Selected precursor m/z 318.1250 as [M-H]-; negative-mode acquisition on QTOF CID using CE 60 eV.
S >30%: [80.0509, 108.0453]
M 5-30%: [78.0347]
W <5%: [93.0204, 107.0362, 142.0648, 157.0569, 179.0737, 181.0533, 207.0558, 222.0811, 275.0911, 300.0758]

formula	C19H17N3O2
smiles	Cn1ccc(C(=O)Nc2ccc(Cc3ccncc3)cc2)cc1=O
